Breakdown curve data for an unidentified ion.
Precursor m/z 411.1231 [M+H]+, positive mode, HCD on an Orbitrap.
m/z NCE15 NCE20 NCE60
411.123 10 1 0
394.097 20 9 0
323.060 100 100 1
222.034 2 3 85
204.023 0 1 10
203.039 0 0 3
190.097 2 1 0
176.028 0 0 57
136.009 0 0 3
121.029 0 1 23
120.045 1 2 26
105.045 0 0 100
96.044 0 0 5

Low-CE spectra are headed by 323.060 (C16H11N4O2S+); high-CE spectra are headed by 105.045 (C6H5N2+).
1. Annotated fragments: 394.097 C19H16N5O3S+, 323.060 C16H11N4O2S+, 204.023 C9H6N3OS+, 176.028 C8H6N3S+, 120.045 C7H6NO+, 105.045 C6H5N2+
2. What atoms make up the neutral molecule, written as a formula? C19H18N6O3S
3. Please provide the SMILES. NC(=O)CCNC(=O)c1ccc(NC(=O)c2csc(Nc3ccccn3)n2)cc1
